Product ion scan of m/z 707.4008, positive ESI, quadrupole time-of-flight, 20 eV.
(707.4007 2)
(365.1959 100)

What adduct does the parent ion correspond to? [2M+Na]+
Chemical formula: C19H26N4O2
What's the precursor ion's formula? C38H52N8NaO4+
Label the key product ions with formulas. 365.1959 C19H26N4NaO2+
